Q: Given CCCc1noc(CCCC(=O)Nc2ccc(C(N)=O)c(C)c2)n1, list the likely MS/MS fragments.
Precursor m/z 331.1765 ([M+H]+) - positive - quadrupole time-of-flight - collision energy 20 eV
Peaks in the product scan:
> 30 %: 139.0506 [C6H7N2O2+], 181.0977 [C9H13N2O2+], 314.1504 [C17H20N3O3+]
5–30 %: 85.0767 [C4H9N2+], 86.0607 [C4H8NO+], 134.0607 [C8H8NO+], 151.0872 [C8H11N2O+]
≤ 5 %: 96.0446 [C5H6NO+], 111.0555 [C5H7N2O+], 139.0867 [C7H11N2O+], 153.1026 [C8H13N2O+]
